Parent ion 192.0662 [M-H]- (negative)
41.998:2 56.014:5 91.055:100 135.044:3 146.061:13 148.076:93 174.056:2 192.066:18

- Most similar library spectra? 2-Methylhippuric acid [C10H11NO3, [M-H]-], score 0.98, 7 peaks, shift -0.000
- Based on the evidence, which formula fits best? C10H11NO3
- Which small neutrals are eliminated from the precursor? CO2 (carbon dioxide) to 148.076; CH2O2 (formic acid (or H2O + CO)) to 146.061
- Please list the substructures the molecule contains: carboxylic acid, amide, benzene ring
- Connectivity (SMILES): C(=O)(O)CNC(=O)c1ccc(C)cc1
- Which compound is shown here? 4-Methylhippuric acid
- Which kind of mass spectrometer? Orbitrap ID-X
- Collision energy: 30% (normalized)
